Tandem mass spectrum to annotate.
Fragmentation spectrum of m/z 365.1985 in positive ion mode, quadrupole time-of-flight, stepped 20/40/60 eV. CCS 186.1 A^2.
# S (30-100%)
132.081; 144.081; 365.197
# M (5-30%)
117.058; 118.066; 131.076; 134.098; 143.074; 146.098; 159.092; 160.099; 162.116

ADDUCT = [M+H-CH3OH]+
NEUTRAL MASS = 396.2161
PRECURSOR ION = C21H25N4O2+
FORMULA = C22H28N4O3
GROUPS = amide, methoxy, benzene ring, indole, pyrazole
SMILES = c12ccccc1c(CN(CC)C(=O)C1CCOC1c1cnn(CCOC)c1)c[nH]2
